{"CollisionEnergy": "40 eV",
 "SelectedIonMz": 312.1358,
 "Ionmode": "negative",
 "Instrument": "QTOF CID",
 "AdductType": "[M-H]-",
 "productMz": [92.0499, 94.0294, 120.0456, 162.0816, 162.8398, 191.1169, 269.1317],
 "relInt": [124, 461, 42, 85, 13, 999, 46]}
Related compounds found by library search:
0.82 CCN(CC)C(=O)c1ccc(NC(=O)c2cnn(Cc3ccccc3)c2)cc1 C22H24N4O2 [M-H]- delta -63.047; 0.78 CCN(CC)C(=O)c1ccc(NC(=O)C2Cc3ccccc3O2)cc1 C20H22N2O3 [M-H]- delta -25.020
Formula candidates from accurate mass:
C10H25ClN5O2P (-1.2 ppm), C17H19N3O3 (+1.4 ppm), C14H23ClF3NO (+3.4 ppm), C12H20ClN7O (+4.1 ppm), C12H25F2N3S2 (-8.7 ppm); 35 CHNOPSFCl formulas within 10 ppm
So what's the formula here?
C17H19N3O3
Please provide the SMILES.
CCN(CC)C(=O)c1ccc(NC(=O)c2ccc(=O)[nH]c2)cc1
Which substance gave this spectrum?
N-[4-(diethylcarbamoyl)phenyl]-6-oxo-1,6-dihydropyridine-3-carboxamide
